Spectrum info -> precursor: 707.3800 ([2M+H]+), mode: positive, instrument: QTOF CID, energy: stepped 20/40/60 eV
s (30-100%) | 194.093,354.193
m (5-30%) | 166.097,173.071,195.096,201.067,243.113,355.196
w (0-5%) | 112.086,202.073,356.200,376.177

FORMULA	C19H23N5O2
RDBE	11
SMILES	CCc1cc(NC(=O)CCc2nc(-c3ccc(C(C)C)cc3)no2)[nH]n1
